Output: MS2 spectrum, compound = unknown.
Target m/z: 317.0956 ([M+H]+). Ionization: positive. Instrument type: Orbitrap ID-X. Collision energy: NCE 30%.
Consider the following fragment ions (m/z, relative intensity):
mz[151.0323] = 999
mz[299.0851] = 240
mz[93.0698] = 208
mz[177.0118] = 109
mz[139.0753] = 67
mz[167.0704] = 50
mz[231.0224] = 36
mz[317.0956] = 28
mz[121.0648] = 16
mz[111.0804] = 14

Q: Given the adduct [M+H]+, what is the neutral mass? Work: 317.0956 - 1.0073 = 316.0883 Da.
For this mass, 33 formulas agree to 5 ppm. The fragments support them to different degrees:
C16H16N2O3S +0.5 ppm, 100%
C11H19F2O6P -1.3 ppm, 90%
C9H16N8OS2 -1.7 ppm, 91%
C15H18ClFO4 +1.8 ppm, 94%
C14H18FO5P +2.3 ppm, 94%
Record: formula C16H16N2O3S; mass accuracy +0.5 ppm; RDBE 10; chosen by fragment support.
With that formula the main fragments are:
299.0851 C16H15N2O2S+, loss of water (H2O)
177.0118 C8H5N2OS+, loss of C8H12O2
151.0323 C7H7N2S+, loss of C9H10O3
139.0753 C8H11O2+, loss of C8H6N2OS
93.0698 C7H9+, loss of C9H8N2O3S
Which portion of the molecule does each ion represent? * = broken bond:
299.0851 *C(=O)C1CC=C(C)CC1C(=O)Nc1nc2ccccc2s1
177.0118 *C(=O)Nc1nc2ccccc2s1
151.0323 *Nc1nc2ccccc2s1
139.0753 *C1CC(C)=CCC1C(=O)O
The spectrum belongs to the C16H16N2O3S compound CC1=CCC(C(=O)O)C(C(=O)Nc2nc3ccccc3s2)C1.
